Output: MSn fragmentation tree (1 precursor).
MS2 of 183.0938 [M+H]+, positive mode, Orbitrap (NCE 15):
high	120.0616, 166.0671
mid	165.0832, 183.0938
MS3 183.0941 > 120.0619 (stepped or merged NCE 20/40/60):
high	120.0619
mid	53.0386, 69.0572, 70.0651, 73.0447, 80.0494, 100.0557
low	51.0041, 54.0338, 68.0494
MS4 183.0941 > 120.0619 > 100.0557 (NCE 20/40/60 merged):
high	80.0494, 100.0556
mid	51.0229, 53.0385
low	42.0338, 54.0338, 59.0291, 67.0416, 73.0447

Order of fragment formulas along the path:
C6H13F2N2O2+ -(CH5NO2)-> C5H8F2N+ -(FH)-> C5H7FN+
Q: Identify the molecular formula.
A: C6H12F2N2O2
Q: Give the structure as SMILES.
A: NCCCC(N)(C(=O)O)C(F)F
Q: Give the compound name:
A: Eflornithine
